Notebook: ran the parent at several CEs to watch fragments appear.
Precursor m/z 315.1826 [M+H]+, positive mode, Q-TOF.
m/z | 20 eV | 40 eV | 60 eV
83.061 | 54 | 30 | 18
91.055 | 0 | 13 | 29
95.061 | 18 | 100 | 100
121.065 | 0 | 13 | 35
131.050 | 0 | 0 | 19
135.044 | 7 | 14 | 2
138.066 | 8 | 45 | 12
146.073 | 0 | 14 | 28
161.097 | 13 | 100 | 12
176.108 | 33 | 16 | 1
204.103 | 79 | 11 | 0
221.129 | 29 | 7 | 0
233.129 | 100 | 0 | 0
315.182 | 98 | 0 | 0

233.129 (C13H17N2O2+) is most intense at low collision energy but is overtaken by 95.061 (C5H7N2+) at high collision energy.
- Which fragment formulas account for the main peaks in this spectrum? 233.129 C13H17N2O2+; 221.129 C12H17N2O2+; 204.103 C12H14NO2+; 176.108 C11H14NO+; 161.097 C11H13O+; 138.066 C6H8N3O+; 131.050 C9H7O+; 121.065 C8H9O+
- What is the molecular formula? C17H22N4O2
- Any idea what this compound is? 3-(4-methoxyphenyl)-N-[(3-methyl-1H-pyrazol-4-yl)methyl]pyrrolidine-1-carboxamide
- Identify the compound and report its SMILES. COc1ccc(C2CCN(C(=O)NCc3c[nH]nc3C)C2)cc1
